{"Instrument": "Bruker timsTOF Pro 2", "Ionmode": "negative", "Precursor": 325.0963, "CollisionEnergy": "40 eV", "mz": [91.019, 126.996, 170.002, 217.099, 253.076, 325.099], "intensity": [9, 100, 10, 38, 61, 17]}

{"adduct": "[M-H]-", "candidate_formulas": "C15H19ClN2O4 (+0.7 ppm), C14H11FN8O (-1.3 ppm), C14H14N8S (-8.1 ppm); 63 CHNOPSFCl formulas within 10 ppm", "formula": "C15H19ClN2O4", "fragments": "253.076 C12H14ClN2O2-, 217.099 C12H13N2O2-, 126.996 C6H4ClO-", "groups": "amide, phenol, carbamate, benzene ring, piperidine, aryl chloride", "smiles": "C1CC(NC(=O)c2ccc(O)c(Cl)c2)CCN1C(=O)OCC"}
